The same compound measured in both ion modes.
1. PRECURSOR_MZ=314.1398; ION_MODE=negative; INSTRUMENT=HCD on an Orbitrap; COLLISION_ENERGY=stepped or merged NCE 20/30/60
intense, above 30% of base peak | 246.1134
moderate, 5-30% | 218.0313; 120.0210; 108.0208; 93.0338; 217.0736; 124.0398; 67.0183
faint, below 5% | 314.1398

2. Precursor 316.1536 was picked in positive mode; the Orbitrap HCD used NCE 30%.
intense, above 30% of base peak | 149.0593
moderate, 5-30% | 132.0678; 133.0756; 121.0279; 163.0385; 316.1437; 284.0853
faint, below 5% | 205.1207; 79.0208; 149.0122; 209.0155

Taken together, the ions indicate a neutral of 315.1471 from 314.1398 as [M-H]-; 315.1463 from 316.1536 as [M+H]+.
Formula: C18H21NO4
Fragments: from the [M+H]+ precursor, 163.0385 C9H7O3+, 149.0593 C9H9O2+, 121.0279 C7H5O2+
Smiles: CCOc1ccc(C(=O)NCC(O)(c2ccco2)C2CC2)cc1
